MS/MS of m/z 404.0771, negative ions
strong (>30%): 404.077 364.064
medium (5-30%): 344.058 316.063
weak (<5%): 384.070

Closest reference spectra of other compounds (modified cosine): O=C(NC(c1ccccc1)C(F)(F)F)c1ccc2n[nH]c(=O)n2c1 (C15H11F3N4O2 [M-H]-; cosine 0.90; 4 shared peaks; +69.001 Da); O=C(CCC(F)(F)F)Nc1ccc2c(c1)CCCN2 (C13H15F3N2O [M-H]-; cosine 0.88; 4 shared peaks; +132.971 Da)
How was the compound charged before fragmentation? [M-H]-
What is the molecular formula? C20H15ClF3N3O
Interpreted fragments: 384.070 C20H13ClF2N3O-, 364.064 C20H12ClFN3O-, 344.058 C20H11ClN3O-, 316.063 C19H11ClN3-
What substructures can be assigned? nitrile, urea, benzene ring, trifluoromethyl, aryl chloride
In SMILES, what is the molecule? N#Cc1ccc(C2(C3CC3)c3cc(Cl)ccc3NC(=O)N2CC(F)(F)F)cc1
Instrument: Orbitrap ID-X
Energy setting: 20% (normalized)
